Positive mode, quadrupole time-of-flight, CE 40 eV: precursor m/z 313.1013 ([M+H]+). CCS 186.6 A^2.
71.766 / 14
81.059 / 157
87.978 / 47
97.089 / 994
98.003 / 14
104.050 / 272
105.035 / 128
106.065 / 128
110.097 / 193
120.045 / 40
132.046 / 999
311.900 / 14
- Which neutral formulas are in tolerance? C14H17FN2O3S (-1.2 ppm), C9H21ClN6S2 (-5.6 ppm), C10H19ClFN4O2P (+7.1 ppm); 56 CHNOPSFCl formulas within 10 ppm
- MolecularFormula: C14H17FN2O3S
- Which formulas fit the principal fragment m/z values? 104.050 C7H6N+, 97.089 C6H11N+, 81.059 C5H7N+
- What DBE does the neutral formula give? 7
- Structural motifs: sulfonamide; benzene ring; piperidine
- What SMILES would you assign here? CC1(F)CCCN(S(=O)(=O)Cc2noc3ccccc23)C1
